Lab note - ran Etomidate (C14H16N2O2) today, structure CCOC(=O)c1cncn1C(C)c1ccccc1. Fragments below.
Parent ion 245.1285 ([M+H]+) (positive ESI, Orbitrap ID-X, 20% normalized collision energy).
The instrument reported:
- LESS ABUNDANT: 113.034 [C4H5N2O2+]	105.070 [C8H9+]	95.024 [C4H3N2O+]
- ABUNDANT: 141.066 [C6H9N2O2+]
